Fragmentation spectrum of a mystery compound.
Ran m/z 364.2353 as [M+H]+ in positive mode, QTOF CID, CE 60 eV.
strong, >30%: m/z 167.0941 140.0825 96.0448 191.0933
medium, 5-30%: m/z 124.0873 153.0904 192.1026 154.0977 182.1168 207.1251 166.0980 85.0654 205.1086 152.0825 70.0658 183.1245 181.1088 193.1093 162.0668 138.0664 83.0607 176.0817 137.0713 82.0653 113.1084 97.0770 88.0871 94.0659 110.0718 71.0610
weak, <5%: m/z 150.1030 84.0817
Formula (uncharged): C18H29N5O3
Which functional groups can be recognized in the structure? amide, tertiary amine, aniline nitrogen, pyrrolidine, pyrimidine
Molecular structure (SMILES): CN(C)c1nc(CN(C)C2CCN(C(=O)C3CCCOC3)C2)cc(=O)[nH]1
